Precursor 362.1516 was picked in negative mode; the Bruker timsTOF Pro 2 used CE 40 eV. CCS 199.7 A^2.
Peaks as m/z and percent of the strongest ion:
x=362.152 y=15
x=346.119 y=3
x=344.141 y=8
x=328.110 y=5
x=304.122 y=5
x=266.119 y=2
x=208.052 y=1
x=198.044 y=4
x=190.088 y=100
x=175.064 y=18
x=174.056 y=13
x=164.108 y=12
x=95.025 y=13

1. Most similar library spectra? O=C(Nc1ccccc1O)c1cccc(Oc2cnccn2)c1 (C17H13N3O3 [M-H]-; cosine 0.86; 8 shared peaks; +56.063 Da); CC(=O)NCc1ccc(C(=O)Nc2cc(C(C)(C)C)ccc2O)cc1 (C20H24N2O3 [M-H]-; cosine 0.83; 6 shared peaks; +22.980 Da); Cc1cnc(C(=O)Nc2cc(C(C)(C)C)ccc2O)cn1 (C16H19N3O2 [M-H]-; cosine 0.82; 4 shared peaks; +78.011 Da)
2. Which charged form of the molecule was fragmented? [M-H]-
3. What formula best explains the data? C21H21N3O3
4. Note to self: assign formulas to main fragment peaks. 190.088 C11H12NO2-, 175.064 C10H9NO2-, 95.025 C4H3N2O-
5. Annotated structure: c1ccc(Oc2cnccn2)cc1C(=O)Nc1cc(C(C)(C)C)ccc1O
6. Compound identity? N-(5-tert-butyl-2-hydroxyphenyl)-3-(pyrazin-2-yloxy)benzamide
